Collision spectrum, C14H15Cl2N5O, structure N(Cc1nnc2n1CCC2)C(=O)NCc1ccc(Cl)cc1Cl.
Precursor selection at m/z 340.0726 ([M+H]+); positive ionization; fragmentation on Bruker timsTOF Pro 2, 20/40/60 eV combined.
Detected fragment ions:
340.073	18
165.078	56
158.977	8
139.099	89
122.072	100
110.072	31
CCS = 180.1
